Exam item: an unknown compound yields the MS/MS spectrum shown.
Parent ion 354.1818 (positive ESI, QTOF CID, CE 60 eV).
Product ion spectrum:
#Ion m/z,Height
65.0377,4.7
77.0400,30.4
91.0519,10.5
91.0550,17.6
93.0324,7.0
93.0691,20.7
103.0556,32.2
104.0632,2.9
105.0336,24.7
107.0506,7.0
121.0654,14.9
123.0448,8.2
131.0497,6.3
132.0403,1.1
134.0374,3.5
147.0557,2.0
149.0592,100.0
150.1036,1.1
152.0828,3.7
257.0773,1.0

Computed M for [M+H]+: 354.1818 - 1.0073 = 353.1745
A 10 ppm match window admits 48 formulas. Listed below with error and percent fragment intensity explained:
C17H24FN3O4 -1.6 ppm, 100%
C20H23N3O3 +1.6 ppm, 100%
C14H24N7O2P +4.6 ppm, 100%
Fragment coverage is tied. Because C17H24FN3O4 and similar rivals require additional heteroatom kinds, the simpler C20H23N3O3 is chosen (+1.6 ppm; RDBE 11).
Explaining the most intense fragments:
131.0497 C9H7O+, loss of C11H17N3O2
123.0448 C7H7O2+, loss of C13H17N3O
121.0654 C8H9O+, loss of C12H15N3O2
107.0506 C7H7O+, loss of C13H17N3O2
105.0336 C7H5O+, loss of C13H19N3O2
103.0556 C8H7+, loss of C12H17N3O3
93.0691 C7H9+, loss of C13H15N3O3
91.0550 C7H7+, loss of C13H17N3O3; benzyl/tropylium
77.0400 C6H5+, loss of C14H19N3O3; phenyl
Confirmed: CN1C(=O)CC(CNCc2cccc3c2OCCO3)C1c1cccnc1 (C20H23N3O3).
